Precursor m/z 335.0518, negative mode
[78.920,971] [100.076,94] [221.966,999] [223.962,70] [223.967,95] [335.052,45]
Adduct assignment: [M-H]-
Which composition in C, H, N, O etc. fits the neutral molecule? C14H17BrN4O
Any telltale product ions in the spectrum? 78.920 = bromide
What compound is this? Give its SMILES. CNC(=O)C(C)(C)CNc1ccnc2cc(Br)cnc12
Instrument: Bruker timsTOF Pro 2
CE: 40 eV
CCS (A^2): 170.7
